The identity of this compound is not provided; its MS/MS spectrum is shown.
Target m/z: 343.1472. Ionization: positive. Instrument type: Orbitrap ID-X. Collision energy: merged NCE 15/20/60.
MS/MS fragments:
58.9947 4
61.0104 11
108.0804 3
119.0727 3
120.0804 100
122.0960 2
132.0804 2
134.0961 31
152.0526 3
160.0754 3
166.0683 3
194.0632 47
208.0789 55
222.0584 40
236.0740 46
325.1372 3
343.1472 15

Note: [M+H]+ assumed; M = 343.1472 - 1.0073 = 342.1399 Da.
5 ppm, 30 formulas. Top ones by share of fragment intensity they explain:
C11H18N8O5 -0.3 ppm, 96%
C9H20F2N8O2S +0.4 ppm, 88%
C19H22N2O2S -0.8 ppm, 100%
C10H24FN6O2PS -1.1 ppm, 85%
C16H23FN2O3S -4.1 ppm, 100%
Candidate C19H22N2O2S preferred (-0.8 ppm, RDBE 10); candidates such as C16H23FN2O3S achieve the same coverage only with more heteroatom kinds.
Taking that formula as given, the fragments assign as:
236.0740 C12H14NO2S+, loss of C7H9N
222.0584 C11H12NO2S+, loss of C8H11N
208.0789 C11H14NOS+, loss of C8H9NO
194.0632 C10H12NOS+, loss of C9H11NO
120.0804 C8H10N+, loss of C11H13NO2S
Product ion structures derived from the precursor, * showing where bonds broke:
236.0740 *C(=O)CSCC(=O)Nc1ccccc1CC
222.0584 *C(=O)CSCC(=O)Nc1ccc(C)cc1
208.0789 *CSCC(=O)Nc1ccccc1CC
120.0804 *Nc1ccccc1CC
These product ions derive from CCc1ccccc1NC(=O)CSCC(=O)Nc1ccc(C)cc1, molecular formula C19H22N2O2S.
